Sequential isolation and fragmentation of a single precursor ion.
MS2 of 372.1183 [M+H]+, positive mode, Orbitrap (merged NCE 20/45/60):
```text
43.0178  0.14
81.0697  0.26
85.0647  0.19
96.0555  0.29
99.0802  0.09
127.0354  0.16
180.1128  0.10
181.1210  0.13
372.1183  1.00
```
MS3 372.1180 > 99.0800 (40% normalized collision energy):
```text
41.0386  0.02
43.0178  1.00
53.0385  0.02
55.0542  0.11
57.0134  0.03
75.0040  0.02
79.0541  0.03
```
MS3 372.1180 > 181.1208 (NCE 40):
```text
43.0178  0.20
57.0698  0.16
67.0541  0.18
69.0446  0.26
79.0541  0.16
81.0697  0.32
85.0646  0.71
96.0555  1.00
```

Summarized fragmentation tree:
C16H20F2N3O3S+ -(C10H9F2N3O2S)-> C6H11O+
C16H20F2N3O3S+ -(C7H5F2O2S)-> C9H15N3O+
Molecular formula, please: C16H19F2N3O3S
Top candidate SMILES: O=S(=O)(Cc1cc(F)ccc1F)Nc1cnn(CC2CCCCO2)c1
